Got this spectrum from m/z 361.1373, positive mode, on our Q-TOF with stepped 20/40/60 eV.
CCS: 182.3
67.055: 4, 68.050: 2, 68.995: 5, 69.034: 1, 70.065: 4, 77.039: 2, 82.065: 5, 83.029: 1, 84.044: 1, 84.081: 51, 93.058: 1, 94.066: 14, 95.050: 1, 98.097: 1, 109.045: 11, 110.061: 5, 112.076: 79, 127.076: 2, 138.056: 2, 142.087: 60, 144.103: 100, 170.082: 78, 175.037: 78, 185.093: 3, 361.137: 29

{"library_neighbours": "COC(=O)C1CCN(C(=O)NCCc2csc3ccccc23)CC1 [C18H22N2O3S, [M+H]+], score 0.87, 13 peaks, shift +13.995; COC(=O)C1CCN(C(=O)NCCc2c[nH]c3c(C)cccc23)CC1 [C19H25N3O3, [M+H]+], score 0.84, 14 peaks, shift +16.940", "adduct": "[M+H]+", "neutral_mass": "360.1297", "candidate_formulas": "C16H19F3N2O4 (+0.9 ppm), C9H19F3N8O2S (-1.0 ppm), C11H17FN8O5 (-1.6 ppm), C12H18F2N8OS (+2.2 ppm), C22H17FN2O2 (+7.3 ppm); 95 CHNOPSFCl formulas within 10 ppm", "formula": "C16H19F3N2O4", "smiles": "COC(=O)C1CCN(C(=O)NCc2ccc(OC(F)(F)F)cc2)CC1"}
